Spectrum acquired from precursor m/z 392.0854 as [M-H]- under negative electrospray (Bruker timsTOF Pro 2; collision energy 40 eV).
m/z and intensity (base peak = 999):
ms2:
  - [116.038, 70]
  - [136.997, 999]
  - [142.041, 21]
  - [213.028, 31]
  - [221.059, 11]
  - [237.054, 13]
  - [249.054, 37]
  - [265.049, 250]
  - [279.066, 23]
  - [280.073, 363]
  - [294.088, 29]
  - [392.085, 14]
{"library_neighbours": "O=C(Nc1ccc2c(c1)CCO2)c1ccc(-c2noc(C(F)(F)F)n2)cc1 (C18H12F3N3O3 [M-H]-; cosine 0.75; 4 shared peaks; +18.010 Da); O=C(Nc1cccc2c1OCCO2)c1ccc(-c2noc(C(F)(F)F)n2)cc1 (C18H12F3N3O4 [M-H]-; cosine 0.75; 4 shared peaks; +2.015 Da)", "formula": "C18H14F3N3O4", "smiles": "COc1cc(NC(=O)c2ccc(-c3noc(C(F)(F)F)n3)cc2)cc(OC)c1"}
